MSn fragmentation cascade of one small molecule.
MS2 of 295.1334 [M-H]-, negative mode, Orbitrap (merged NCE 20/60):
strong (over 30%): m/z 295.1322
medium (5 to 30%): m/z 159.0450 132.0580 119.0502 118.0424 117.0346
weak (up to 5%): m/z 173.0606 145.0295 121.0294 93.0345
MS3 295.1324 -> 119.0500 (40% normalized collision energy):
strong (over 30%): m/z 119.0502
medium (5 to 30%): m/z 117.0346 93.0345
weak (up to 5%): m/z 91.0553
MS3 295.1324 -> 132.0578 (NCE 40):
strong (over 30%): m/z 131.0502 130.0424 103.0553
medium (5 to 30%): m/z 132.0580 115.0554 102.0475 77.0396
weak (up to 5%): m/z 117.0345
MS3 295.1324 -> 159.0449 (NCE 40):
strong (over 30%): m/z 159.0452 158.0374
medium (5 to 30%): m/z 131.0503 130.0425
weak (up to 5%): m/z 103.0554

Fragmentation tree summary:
C19H19O3- -(C11H12O2)-> C8H7O-
C19H19O3- -(C10H11O2)-> C9H8O-
C19H19O3- -(C9H12O)-> C10H7O2-
formula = C19H20O3
class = Diarylheptanoids / Linear diarylheptanoids
smiles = O=C(C=Cc1ccc(O)cc1)CCCCc1ccc(O)cc1
